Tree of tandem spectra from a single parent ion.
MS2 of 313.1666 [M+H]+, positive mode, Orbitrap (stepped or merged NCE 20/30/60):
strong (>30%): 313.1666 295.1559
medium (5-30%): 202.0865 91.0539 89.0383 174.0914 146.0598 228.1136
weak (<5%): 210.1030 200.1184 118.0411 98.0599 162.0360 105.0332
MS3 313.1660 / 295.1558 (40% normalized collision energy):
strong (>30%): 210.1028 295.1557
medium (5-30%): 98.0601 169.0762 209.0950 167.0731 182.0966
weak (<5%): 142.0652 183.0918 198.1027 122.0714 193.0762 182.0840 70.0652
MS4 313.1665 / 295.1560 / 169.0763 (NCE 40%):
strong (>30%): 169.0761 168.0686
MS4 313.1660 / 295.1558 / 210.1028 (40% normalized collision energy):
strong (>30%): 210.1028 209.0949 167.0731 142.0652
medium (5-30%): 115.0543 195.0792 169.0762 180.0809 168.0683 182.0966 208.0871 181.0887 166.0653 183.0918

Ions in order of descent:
C17H21N4O2+, minus H2O gives C17H19N4O+, minus C6H10N2O gives C11H9N2+
C17H21N4O2+, minus H2O gives C17H19N4O+, minus C4H7NO gives C13H12N3+
Which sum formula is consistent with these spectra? C17H20N4O2
In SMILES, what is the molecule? Cc1[nH]nc(NC(=O)c2ccc(CN3CCCC3=O)cc2)c1C
